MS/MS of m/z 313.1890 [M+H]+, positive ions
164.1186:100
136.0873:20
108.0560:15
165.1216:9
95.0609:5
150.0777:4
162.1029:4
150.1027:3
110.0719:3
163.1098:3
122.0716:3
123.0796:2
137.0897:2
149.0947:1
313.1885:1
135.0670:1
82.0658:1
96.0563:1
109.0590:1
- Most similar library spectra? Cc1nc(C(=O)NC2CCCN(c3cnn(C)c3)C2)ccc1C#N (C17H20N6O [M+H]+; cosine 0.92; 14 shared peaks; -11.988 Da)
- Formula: C15H20N8
- Main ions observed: 164.1186 C9H14N3+, 136.0873 C7H10N3+, 108.0560 C5H6N3+
- functional_groups: piperidine, pyrazole
- Structure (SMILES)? Cc1nnc2ccc(NC3CCCN(c4cnn(C)c4)C3)nn12
- Instrument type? Bruker timsTOF Pro 2
- Which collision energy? 40 eV
- CCS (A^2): 183.1
